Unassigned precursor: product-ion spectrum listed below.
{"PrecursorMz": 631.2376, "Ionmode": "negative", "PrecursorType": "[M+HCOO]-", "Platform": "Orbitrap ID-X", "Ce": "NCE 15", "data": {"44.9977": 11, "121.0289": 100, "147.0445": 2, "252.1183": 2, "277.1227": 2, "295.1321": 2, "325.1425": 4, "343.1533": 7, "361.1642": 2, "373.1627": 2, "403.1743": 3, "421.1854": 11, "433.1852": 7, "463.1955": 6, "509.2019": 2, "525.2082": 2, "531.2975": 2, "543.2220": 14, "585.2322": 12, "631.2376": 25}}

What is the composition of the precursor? C32H39O13-. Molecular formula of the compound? C31H38O11. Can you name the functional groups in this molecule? ester; ketone; alcohol; benzene ring. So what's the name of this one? Baccatin III. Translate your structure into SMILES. O(C(=O)c1ccccc1)C1C2C3(OC(C)=O)COC3CC(O)C2(C)C(=O)C(OC(C)=O)C2=C(C)C(O)CC1(O)C2(C)C. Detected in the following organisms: Taxus cuspidata, Taxus baccata and 5 more.
